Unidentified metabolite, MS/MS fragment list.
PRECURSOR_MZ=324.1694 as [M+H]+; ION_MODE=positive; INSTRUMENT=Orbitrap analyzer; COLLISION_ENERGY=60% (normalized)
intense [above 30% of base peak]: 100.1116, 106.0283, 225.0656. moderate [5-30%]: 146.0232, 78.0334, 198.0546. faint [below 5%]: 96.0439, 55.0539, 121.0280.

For [M+H]+ the neutral molecule weighs 324.1694 - 1.0073 = 323.1621.
Candidate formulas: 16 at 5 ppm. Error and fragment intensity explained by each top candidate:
C12H18FN9O +0.9 ppm, 69%
C9H19F2N9O2 -2.6 ppm, 64%
C19H21N3O2 -3.9 ppm, 100%
C11H23ClFN7O -4.8 ppm, 70%
Result: C19H21N3O2 explains the most MS/MS signal at -3.9 ppm, RDBE 11.
Annotated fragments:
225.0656 C13H9N2O2+, loss of C6H13N
198.0546 C12H8NO2+, loss of C7H14N2
146.0232 C8H4NO2+, loss of C11H18N2
106.0283 C6H4NO+, loss of C13H18N2O
100.1116 C6H14N+, loss of C13H8N2O2
78.0334 C5H4N+, loss of C14H18N2O2
Q: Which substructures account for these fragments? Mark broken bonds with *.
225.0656 *C(=O)c1ccccc1NC(=O)c1cccnc1
146.0232 *C(=O)Nc1ccccc1C(*)=O
106.0283 *C(=O)c1cccnc1
100.1116 *N1CCC(C)CC1
Formula C19H21N3O2 - structure c1(C(=O)Nc2ccccc2C(=O)N2CCC(C)CC2)cccnc1.
